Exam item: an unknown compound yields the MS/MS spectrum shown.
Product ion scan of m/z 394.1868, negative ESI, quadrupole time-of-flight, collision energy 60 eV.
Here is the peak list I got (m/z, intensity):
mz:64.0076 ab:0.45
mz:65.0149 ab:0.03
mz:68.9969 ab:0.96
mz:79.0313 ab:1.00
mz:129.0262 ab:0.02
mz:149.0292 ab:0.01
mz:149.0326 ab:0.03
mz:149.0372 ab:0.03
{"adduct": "[M-H]-", "formula": "C19H24F3N5O", "groups": "amide; tertiary amine; benzene ring; piperazine; pyrazole; trifluoromethyl", "smiles": "CN1CCN(Cc2ccccc2)C(CNC(=O)c2cc(C(F)(F)F)nn2C)C1"}
